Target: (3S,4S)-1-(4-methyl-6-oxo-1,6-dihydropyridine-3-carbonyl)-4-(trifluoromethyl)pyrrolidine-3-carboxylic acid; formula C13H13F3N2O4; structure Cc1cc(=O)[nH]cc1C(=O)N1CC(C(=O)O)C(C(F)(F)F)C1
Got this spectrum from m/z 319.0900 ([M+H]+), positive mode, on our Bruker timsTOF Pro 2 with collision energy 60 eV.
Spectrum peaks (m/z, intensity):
65.040 (4), 80.050 (46), 82.066 (5), 90.035 (5), 92.050 (5), 98.041 (7), 108.045 (100), 109.027 (5), 118.030 (4), 136.040 (22), 137.022 (5), 138.054 (16)
CCS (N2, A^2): 169.1
